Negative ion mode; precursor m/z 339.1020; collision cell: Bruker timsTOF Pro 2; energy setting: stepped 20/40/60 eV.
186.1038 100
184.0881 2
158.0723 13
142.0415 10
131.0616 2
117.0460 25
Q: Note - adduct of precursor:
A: [M-H]-
Q: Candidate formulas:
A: C18H17ClN4O (+0.6 ppm), C15H26ClFOS2 (-1.4 ppm), C10H21ClN6O3S (+2.5 ppm), C11H14ClFN10 (+5.1 ppm), C13H14F6N4 (-8.8 ppm); 87 CHNOPSFCl formulas within 10 ppm
Q: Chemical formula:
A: C18H17ClN4O
Q: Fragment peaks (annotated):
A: 186.1038 C11H12N3-; 158.0723 C9H8N3-; 142.0415 C8H4N3-; 117.0460 C7H5N2-
Q: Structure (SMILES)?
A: Clc1ccc(NC(=O)N2CCCC2c2nc3ccccc3[nH]2)cc1
Q: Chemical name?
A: 2-(1H-1,3-benzodiazol-2-yl)-N-(4-chlorophenyl)pyrrolidine-1-carboxamide
